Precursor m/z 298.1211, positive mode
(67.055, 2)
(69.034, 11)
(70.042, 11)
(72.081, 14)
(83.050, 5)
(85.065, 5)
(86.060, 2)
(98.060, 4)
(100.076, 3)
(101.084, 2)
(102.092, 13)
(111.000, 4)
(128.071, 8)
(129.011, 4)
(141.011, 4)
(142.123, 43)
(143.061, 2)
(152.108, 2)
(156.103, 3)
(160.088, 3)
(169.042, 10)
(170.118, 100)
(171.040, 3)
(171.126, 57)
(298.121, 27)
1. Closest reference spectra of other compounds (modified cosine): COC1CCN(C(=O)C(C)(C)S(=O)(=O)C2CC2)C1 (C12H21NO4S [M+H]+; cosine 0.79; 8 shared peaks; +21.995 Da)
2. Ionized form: [M+H]+
3. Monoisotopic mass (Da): 297.1132
4. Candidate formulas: C15H20ClNO3 (+2.2 ppm), C13H22ClF2NS (+2.9 ppm), C12H24ClNO3S (-9.2 ppm); 32 CHNOPSFCl formulas within 10 ppm
5. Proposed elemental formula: C15H20ClNO3
6. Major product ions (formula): 171.126 C9H17NO2+, 170.118 C9H16NO2+, 142.123 C8H16NO+, 102.092 C5H12NO+, 72.081 C4H10N+
7. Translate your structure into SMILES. CC(C)(Oc1cccc(Cl)c1)C(=O)NCC1CCOC1
8. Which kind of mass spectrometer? Bruker timsTOF Pro 2
9. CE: 20/40/60 eV combined
10. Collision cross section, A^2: 172.3
